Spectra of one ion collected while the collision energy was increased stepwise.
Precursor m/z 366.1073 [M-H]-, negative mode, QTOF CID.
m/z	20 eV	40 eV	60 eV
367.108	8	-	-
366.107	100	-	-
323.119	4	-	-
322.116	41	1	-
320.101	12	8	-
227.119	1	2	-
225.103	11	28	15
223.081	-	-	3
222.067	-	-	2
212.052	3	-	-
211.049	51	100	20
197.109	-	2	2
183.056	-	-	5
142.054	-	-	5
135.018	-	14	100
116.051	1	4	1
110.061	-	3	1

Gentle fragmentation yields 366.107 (C17H15F3N3O3-) as the main ion, while stronger fragmentation makes 135.018 (C4H2F3N2-) the main ion.
FRAGMENTS	322.116 C16H15F3N3O-; 320.101 C16H13F3N3O-; 225.103 C14H13N2O-; 211.049 C10H6F3N2-; 135.018 C4H2F3N2-
FORMULA	C17H16F3N3O3
SMILES	O=C(O)C1CCCCN1C(=O)c1ccc(-n2ccc(C(F)(F)F)n2)cc1
